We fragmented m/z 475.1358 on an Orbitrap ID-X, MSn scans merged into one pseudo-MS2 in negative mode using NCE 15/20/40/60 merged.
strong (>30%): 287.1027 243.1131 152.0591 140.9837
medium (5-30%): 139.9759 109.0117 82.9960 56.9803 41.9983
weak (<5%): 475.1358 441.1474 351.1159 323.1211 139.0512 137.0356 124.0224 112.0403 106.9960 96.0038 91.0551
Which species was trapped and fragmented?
[M-H]-
What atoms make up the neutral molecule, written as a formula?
C23H28N2O5S2
MS2 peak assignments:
287.1027 C15H15N2O4-, 243.1131 C14H15N2O2-, 140.9837 C6H5S2-, 82.9960 C4H3S-, 56.9803 C2HS-
Notable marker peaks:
41.9983 = cyanate
Suggested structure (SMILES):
CCOC(=O)C(CCc1ccccc1)NC1CSC(c2cccs2)CN(CC(=O)O)C1=O
Name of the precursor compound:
Temocapril
